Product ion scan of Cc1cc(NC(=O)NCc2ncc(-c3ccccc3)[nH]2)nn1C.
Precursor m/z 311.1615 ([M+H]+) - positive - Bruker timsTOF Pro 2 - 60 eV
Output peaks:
- 68.049 3
- 69.045 12 = C3H5N2+
- 77.039 6 = C6H5+
- 83.024 3
- 83.060 8 = C4H7N2+
- 95.061 6 = C5H7N2+
- 97.040 3
- 97.064 4
- 103.055 74
- 110.072 39 = C5H8N3+
- 112.087 10 = C5H10N3+
- 116.050 4
- 117.058 11
- 122.035 4 = C5H4N3O+
- 123.043 5
- 130.066 16
- 138.067 100 = C6H8N3O+
- 140.050 3 = C10H6N+
- 157.077 55 = C10H9N2+
Collision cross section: 181.9
